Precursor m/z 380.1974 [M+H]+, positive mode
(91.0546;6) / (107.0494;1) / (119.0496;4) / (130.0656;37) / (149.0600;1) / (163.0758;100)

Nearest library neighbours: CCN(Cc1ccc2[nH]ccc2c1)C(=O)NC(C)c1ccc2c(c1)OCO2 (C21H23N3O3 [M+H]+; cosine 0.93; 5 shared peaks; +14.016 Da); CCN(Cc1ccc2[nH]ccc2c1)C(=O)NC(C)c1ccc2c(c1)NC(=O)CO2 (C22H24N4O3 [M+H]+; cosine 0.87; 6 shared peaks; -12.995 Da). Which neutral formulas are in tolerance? C15H31ClN5O2P (-0.7 ppm), C22H25N3O3 (+1.4 ppm), C19H32ClF2NS (-2.9 ppm), C13H30N7O2PS (-4.8 ppm), C14H26FN5O6 (+9.0 ppm); 59 CHNOPSFCl formulas within 10 ppm. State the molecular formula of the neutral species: C22H25N3O3. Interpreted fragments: 163.0758 C10H11O2+; 130.0656 C9H8N+; 91.0546 C7H7+. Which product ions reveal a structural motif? 91.0546 = benzyl/tropylium. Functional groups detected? urea; benzene ring; indole. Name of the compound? 1-[1-(2,3-dihydro-1,4-benzodioxin-6-yl)ethyl]-3-ethyl-3-[(1H-indol-5-yl)methyl]urea. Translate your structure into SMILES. CCN(Cc1ccc2[nH]ccc2c1)C(=O)NC(C)c1ccc2c(c1)OCCO2. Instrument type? Bruker timsTOF Pro 2. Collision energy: 40 eV. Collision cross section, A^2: 190.8.
